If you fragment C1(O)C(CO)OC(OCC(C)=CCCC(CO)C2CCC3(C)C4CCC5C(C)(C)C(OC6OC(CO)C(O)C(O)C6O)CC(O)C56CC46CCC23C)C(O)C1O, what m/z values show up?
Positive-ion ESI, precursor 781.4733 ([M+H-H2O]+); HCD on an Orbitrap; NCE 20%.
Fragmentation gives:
[439.3574,684][C30H47O2+] [421.3468,999][C30H45O+] [403.3363,249][C30H43+]
[383.2950,106][C26H39O2+] [315.2690,81][C22H35O+] [313.2530,117][C22H33O+]
[297.2580,137][C22H33+] [295.2426,110][C22H31+] [219.1744,89][C15H23O+]
[203.1796,95][C15H23+] [201.1638,116][C15H21+] [175.1483,105][C13H19+]
[163.0601,109][C6H11O5+] [145.0496,152][C6H9O4+] [109.1010,290][C8H13+]
[95.0854,89][C7H11+]
